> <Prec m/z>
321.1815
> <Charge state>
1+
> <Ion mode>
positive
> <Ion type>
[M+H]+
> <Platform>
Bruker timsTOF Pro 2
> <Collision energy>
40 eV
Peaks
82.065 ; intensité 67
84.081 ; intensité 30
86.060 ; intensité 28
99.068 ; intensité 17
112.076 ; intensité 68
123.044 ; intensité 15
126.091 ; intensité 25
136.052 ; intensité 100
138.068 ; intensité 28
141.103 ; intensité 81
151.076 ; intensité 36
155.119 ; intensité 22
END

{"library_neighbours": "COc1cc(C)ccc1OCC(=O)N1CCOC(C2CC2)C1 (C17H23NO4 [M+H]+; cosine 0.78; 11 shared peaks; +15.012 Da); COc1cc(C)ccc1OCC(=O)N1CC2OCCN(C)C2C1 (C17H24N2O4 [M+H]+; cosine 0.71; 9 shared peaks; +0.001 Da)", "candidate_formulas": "C17H24N2O4 (+1.9 ppm), C16H29ClO4 (-3.8 ppm), C17H24F4O (-6.6 ppm); 26 CHNOPSFCl formulas within 10 ppm", "formula": "C17H24N2O4", "precursor_ion": "C17H25N2O4+", "fragments": "141.103 C7H13N2O+; 136.052 C8H8O2+; 112.076 C6H10NO+", "smiles": "CNC(=O)C1CCN(C(=O)COc2ccc(C)cc2OC)CC1"}
